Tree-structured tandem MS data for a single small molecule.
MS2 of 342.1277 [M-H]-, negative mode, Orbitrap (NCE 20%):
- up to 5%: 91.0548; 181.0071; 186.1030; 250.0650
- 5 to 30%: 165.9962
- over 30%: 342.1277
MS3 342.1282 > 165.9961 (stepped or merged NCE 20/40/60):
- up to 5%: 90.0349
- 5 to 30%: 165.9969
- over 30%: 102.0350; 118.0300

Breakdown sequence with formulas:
C18H20N3O2S- -(C11H16N2)-> C7H4NO2S-
Identify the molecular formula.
C18H21N3O2S
Canonical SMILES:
CN(C)CC(Cc1ccccc1)NS(=O)(=O)c1ccc(C#N)cc1
